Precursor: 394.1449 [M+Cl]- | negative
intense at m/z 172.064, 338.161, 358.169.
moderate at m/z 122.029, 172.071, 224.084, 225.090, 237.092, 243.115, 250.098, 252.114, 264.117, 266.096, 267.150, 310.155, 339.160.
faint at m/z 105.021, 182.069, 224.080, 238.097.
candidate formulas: C18H22FN5O2 (-0.7 ppm), C16H21F4N5 (+6.1 ppm), C14H30FNO6S (-6.4 ppm), C18H31ClNO2P (-7.2 ppm), C14H28ClF2N3O3 (-9.0 ppm); 49 CHNOPSFCl formulas within 10 ppm
formula: C18H22FN5O2
fragments: 358.169 C18H21FN5O2-, 338.161 C18H20N5O2-
neutral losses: ClH (hydrogen chloride) to 358.169
smiles: CC(C(=O)Nc1cc(-n2nnnc2C2CC2)ccc1F)C1CCOCC1
instrument: Bruker timsTOF Pro 2
collision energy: 20/40/60 eV combined
ccs: 193.0
